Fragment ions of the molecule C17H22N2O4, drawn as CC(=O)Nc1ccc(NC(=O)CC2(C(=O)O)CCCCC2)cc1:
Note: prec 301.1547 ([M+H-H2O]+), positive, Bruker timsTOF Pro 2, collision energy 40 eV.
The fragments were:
- high (>30%): 107.0613 [C6H7N2+]
- mid (5-30%): 81.0706 [C6H9+], 135.0558 [C7H7N2O+], 149.0721 [C8H9N2O+], 151.0878 [C8H11N2O+], 177.0667 [C9H9N2O2+], 231.1499 [C14H19N2O+]
- low (<5%): 95.0861 [C7H11+], 97.1021 [C7H13+], 109.0769 [C6H9N2+], 193.0976 [C10H13N2O2+]
CCS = 178.4
